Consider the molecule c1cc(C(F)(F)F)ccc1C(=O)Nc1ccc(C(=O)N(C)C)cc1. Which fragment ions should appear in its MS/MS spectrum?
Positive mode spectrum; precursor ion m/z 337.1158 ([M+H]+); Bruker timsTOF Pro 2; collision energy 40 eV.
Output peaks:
173.022, int 100 [C8H4F3O+]; 121.029, int 64; 292.059, int 21 [C15H9F3NO2+]; 72.044, int 19 [C3H6NO+]; 145.027, int 10 [C7H4F3+]; 93.034, int 7; 317.109, int 5 [C17H15F2N2O2+]; 172.037, int 3 [C8H5F3N+]; 154.023, int 3 [C8H4F2O+]; 155.031, int 2 [C8H5F2O+]; 244.056, int 2
CCS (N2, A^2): 184.1
